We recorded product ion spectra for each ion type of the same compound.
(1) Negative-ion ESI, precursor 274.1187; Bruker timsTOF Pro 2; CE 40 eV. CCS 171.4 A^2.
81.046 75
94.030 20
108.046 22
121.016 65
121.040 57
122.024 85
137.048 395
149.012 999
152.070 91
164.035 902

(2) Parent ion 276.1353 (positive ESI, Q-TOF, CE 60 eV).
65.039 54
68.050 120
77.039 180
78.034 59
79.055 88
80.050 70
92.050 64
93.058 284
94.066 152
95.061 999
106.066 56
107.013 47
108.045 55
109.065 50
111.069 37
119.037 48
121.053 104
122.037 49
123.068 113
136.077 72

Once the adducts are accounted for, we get 275.1260 from 274.1187 as [M-H]-; 275.1280 from 276.1353 as [M+H]+.
1. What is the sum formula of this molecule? C14H17N3O3
2. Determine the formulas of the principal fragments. from the [M-H]- precursor, 164.035 C8H6NO3-, 152.070 C8H10NO2-, 137.048 C7H7NO2-, 121.040 C6H5N2O-, 81.046 C4H5N2-
3. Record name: N-(3,5-dimethoxyphenyl)-2-(4-methyl-1H-pyrazol-1-yl)acetamide
4. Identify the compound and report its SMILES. COc1cc(NC(=O)Cn2cc(C)cn2)cc(OC)c1
